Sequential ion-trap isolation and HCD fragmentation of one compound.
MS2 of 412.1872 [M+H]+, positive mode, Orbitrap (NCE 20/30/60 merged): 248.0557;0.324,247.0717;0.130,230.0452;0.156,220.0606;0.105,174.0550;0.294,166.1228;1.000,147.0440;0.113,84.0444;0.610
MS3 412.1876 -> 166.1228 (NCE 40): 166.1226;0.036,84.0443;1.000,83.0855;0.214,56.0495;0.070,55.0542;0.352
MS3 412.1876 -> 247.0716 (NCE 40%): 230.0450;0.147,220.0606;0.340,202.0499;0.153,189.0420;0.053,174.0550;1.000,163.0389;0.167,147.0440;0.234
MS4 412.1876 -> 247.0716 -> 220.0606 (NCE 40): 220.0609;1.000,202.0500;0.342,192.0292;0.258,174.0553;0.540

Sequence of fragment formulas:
C22H26N3O5+ -(C12H10N2O4)-> C10H16NO+
C22H26N3O5+ -(C10H15NO)-> C12H11N2O4+ -(CHN)-> C11H10NO4+
Question: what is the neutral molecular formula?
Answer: C22H25N3O5
Question: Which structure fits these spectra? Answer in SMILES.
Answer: O=C(NC1CC(=O)N(C2CCCCC2)C1)c1ncoc1-c1ccc2c(c1)OCCO2
